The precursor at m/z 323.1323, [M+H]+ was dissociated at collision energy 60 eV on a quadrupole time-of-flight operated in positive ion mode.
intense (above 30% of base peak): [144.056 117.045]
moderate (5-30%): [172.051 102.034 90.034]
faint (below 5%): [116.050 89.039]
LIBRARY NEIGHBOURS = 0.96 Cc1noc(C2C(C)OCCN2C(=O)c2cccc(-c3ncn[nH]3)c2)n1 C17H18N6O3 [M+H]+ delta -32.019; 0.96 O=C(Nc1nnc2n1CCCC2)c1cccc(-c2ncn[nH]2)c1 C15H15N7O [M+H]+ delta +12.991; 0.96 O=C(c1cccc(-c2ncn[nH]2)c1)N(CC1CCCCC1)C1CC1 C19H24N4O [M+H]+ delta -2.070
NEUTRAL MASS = 322.1241
CANDIDATE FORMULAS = C10H19F5N4S (-0.1 ppm), C15H16F2N4O2 (+2.8 ppm), C10H17ClF2N8 (+5.4 ppm); 50 CHNOPSFCl formulas within 10 ppm
FORMULA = C15H16F2N4O2
PRECURSOR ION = C15H17F2N4O2+
FRAGMENTS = 144.056 C8H6N3+; 102.034 C7H4N+; 90.034 C6H4N+; 89.039 C7H5+
SMILES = O=C(c1cccc(-c2ncn[nH]2)c1)N1CCC(O)(C(F)F)CC1
